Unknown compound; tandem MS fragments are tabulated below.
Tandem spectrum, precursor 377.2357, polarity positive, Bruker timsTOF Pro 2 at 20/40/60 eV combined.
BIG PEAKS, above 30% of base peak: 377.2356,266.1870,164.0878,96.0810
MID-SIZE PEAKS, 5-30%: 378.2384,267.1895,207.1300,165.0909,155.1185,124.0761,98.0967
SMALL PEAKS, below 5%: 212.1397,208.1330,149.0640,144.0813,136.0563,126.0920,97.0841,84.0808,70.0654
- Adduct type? [M+H]+
- What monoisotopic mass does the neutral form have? 376.2275
- What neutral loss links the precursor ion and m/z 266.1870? C6H6FN
- Which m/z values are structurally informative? 84.0808 = tetrahydropyridinium (piperidine type)
- Determine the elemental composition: C20H29FN4O2
- Unsaturation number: 8
- What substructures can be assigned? amide; tertiary amine; aniline nitrogen; benzene ring; piperidine; aryl fluoride
- Tentative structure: CC(=O)NC1CCCN(C(=O)CN2CCC(Nc3ccccc3F)CC2)C1
- So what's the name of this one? N-[1-(2-{4-[(2-fluorophenyl)amino]piperidin-1-yl}acetyl)piperidin-3-yl]acetamide
